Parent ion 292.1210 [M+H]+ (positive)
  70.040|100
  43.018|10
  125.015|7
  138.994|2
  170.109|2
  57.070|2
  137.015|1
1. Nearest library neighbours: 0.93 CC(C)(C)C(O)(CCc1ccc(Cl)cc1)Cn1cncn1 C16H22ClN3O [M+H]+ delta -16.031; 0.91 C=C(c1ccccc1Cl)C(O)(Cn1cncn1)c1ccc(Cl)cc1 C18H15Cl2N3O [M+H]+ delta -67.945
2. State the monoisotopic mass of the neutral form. 291.1138
3. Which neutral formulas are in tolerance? C15H18ClN3O (-0.4 ppm), C12H19ClFN3O2 (-4.3 ppm), C8H15ClFN9 (+4.9 ppm); 13 CHNOPSFCl formulas within 5 ppm
4. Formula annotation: C15H18ClN3O
5. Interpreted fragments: 125.015 C7H6Cl+, 70.040 C2H4N3+
6. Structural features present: alcohol; benzene ring; aryl chloride
7. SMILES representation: CC(C)(C)C(O)C(=Cc1ccc(Cl)cc1)n1cncn1
8. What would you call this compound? Uniconazole
9. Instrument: Orbitrap ID-X
10. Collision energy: NCE 45%
